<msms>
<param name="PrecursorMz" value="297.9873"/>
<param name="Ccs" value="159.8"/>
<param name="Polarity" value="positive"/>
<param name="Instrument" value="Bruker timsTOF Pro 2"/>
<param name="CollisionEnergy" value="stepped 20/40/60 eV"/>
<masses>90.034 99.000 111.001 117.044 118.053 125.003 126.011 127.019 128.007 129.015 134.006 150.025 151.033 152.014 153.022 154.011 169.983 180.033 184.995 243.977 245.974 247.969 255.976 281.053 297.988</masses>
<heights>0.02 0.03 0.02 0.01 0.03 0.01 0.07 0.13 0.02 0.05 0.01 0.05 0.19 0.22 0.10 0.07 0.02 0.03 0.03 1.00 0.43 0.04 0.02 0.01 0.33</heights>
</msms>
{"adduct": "[M+H-NH3]+", "formula": "C11H11ClN4OS2", "groups": "amide; aniline nitrogen; thioether; benzene ring; aryl chloride", "name": "3-({5-[(2-chlorophenyl)amino]-1,3,4-thiadiazol-2-yl}sulfanyl)propanamide", "smiles": "n1nc(Nc2ccccc2Cl)sc1SCCC(N)=O"}
